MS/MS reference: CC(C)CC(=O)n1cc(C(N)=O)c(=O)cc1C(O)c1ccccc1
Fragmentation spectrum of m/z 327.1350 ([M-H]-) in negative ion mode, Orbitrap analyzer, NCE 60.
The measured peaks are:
{"peak_list": [[137.0354, 0.67, "C6H5N2O2-"], [119.0249, 1.00, "C6H3N2O-"], [101.0606, 0.17], [94.0295, 0.86], [65.0142, 0.02], [41.9982, 0.16, "CNO-"]]}
